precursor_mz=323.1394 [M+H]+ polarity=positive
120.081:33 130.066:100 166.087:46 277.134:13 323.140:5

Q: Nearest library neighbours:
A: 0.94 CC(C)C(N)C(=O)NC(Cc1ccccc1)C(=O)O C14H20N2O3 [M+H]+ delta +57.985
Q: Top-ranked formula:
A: C19H18N2O3
Q: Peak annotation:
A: 166.087 C9H12NO2+, 130.066 C9H8N+, 120.081 C8H10N+
Q: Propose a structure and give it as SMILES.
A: O=C(Cc1c[nH]c2ccccc12)NC(Cc1ccccc1)C(=O)O
Q: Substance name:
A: indole-3-acetyl-phenylalanine
Q: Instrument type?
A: Bruker timsTOF Pro 2
Q: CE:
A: 20 eV
Q: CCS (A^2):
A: 171.3
